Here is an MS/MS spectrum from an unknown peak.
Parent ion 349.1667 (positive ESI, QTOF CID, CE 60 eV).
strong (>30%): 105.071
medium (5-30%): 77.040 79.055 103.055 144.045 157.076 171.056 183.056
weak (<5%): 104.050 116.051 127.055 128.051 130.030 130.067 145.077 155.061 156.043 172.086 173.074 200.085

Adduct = [M+H]+
Formula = C20H20N4O2
Smiles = CC(NC(=O)Cn1cc(C(N)=O)c(-c2ccccc2)n1)c1ccccc1
